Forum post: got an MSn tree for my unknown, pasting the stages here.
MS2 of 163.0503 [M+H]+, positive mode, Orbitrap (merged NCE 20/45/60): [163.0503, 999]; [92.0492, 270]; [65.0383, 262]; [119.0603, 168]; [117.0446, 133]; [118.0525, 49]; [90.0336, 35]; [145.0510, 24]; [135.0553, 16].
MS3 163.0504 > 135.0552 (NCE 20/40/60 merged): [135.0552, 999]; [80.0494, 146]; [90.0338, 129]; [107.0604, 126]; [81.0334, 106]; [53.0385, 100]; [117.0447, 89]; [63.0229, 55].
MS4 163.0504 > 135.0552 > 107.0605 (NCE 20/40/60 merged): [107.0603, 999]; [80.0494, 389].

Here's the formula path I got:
C8H7N2O2+ -(CO)-> C7H7N2O+ -(CO)-> C6H7N2+
What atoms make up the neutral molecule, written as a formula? C8H6N2O2
Connectivity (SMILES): O=C(O)c1ccc2nc[nH]c2c1
